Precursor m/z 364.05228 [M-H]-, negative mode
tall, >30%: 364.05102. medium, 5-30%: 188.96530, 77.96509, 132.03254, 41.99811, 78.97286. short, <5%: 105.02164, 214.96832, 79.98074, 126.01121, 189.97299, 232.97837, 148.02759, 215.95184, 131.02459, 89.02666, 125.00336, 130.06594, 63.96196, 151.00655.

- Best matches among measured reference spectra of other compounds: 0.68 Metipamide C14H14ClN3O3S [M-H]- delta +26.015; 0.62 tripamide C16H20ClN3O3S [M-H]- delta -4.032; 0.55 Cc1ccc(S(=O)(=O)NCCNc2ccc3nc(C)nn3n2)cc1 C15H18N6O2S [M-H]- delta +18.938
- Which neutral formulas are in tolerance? C14H18ClF2N3S2 (-0.9 ppm), C16H16ClN3O3S (-1.5 ppm), C9H7F4N9O3 (-3.4 ppm), C13H16FNO8S (+4.1 ppm), C19H9F2N3O3 (-4.5 ppm); 65 CHNOPSFCl formulas within 5 ppm
- Give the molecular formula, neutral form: C16H16ClN3O3S
- Which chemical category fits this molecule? Benzenoids > Benzene and substituted derivatives > Benzenesulfonamides
- Any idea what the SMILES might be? CC1Cc2ccccc2N1NC(=O)c1ccc(Cl)c(S(N)(=O)=O)c1
- Give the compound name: Indapamide
- MS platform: Orbitrap ID-X
- Collision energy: NCE 20/45/60 merged
